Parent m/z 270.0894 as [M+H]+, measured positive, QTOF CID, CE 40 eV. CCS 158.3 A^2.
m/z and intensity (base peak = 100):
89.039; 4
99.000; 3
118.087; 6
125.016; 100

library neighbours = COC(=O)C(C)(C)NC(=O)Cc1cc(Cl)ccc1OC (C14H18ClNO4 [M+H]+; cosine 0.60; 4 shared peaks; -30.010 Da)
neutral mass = 269.0819
formula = C13H16ClNO3
fragments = 125.016 C7H6Cl+; 118.087 C5H12NO2+; 89.039 C7H5+
smiles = COC(=O)C(C)(C)NC(=O)Cc1ccc(Cl)cc1
